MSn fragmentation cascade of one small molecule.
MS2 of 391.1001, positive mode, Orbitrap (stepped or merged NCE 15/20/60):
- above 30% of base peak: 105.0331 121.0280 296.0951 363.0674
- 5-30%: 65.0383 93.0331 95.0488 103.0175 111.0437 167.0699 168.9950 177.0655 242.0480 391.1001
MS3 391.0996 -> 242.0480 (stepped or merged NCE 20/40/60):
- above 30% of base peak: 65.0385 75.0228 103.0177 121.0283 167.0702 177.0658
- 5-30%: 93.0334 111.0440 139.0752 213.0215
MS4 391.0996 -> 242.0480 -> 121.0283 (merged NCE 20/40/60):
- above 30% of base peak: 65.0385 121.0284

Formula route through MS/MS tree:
C15H23N2O6S2+ -(C5H11NO2S)-> C10H12NO4S+ -(C3H7NO2S)-> C7H5O2+
Adduct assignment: [M+H]+
Neutral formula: C15H22N2O6S2
Molecular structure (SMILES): CCOC(=O)c1cccc(S(=O)(=O)N2CCCC(NS(C)(=O)=O)C2)c1
